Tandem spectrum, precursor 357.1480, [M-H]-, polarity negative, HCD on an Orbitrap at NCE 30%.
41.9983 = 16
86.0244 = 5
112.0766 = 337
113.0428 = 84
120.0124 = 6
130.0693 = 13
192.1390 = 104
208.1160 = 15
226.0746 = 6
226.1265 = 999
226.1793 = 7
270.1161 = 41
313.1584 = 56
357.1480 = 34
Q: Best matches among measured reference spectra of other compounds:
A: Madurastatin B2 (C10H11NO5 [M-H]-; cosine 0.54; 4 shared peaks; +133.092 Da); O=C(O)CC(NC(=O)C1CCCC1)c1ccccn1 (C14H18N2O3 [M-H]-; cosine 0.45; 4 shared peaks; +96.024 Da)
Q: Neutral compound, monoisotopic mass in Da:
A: 358.1562
Q: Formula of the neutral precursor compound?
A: C16H26N2O5S
Q: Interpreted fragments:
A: 313.1584 C15H25N2O3S-; 226.1265 C12H20NOS-; 192.1390 C12H18NO-; 113.0428 C6H9S-; 112.0766 C6H10NO-
Q: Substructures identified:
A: carboxylic acid; amide; primary amine; thioether
Q: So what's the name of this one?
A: Cilastatin
Q: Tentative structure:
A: CC1(C)CC1C(=O)NC(=CCCCCSCC(N)C(=O)O)C(=O)O
